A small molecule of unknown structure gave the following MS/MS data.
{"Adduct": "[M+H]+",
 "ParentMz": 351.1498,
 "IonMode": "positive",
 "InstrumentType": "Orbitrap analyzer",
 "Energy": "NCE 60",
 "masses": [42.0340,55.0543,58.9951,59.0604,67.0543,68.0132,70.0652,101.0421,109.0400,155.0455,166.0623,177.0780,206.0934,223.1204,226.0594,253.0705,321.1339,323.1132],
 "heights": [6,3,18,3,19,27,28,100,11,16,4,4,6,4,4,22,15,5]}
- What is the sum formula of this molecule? C16H22N4O3S
- Translate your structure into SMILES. C1SCCCC1C(=O)NC1CCN(C(=O)c2cc(=O)[nH]c(C)n2)C1
